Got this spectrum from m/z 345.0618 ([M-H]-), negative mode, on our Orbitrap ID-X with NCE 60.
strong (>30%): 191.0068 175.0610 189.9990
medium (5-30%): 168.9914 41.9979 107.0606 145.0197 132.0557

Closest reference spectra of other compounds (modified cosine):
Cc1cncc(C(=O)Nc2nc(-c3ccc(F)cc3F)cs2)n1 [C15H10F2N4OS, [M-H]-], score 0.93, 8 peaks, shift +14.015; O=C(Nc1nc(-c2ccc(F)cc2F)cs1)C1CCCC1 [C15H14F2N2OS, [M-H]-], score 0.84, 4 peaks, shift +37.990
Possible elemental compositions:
C17H14O8 (+0.6 ppm), C14H14F3N2O3P (-1.0 ppm), C18H18O3S2 (-1.9 ppm), C16H12F2N4OS (-2.6 ppm), C10H17ClF2N4O3S (+3.7 ppm); 59 CHNOPSFCl formulas within 5 ppm
Deduce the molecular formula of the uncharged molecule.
C16H12F2N4OS
What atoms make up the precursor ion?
C16H11F2N4OS-
Any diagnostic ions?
41.9979 = cyanate
List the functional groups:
amide, benzene ring, thiazole, pyrimidine, aryl fluoride
Can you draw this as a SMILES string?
Cc1ncnc(C(=O)Nc2nc(-c3ccc(F)cc3F)cs2)c1C
Name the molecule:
N-[4-(2,4-Difluorophenyl)-1,3-thiazol-2-yl]-5,6-dimethylpyrimidine-4-carboxamide
